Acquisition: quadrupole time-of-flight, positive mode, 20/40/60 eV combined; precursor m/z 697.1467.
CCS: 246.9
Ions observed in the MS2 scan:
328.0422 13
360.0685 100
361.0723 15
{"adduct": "[2M+Na]+", "formula": "C16H16FNO4S", "rdbe": "9"}
